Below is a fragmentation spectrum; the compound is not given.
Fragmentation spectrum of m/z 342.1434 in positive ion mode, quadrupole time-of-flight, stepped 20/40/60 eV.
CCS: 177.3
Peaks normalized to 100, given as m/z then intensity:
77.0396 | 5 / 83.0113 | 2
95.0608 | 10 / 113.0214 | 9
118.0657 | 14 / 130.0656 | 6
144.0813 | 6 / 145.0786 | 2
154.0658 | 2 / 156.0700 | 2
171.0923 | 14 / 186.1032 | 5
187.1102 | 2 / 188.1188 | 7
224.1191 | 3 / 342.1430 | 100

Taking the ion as [M+H]+, the neutral mass is 342.1434 - 1.0073 = 341.1361 Da.
Elemental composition C16H18F3N3O2 (+3.0 ppm, RDBE 8), picked from 55 formulas within 10 ppm.
Observed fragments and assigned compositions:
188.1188 C11H14N3+, loss of C5H5F3O2
113.0214 C3H4F3O+, loss of C13H15N3O
95.0608 C5H7N2+, loss of C11H12F3NO2
77.0396 C3H6FO+, loss of C13H13F2N3O
We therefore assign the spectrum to Cc1nn(-c2ccccc2)c(C)c1NC(=O)CCOCC(F)(F)F, a compound of formula C16H18F3N3O2.
Closely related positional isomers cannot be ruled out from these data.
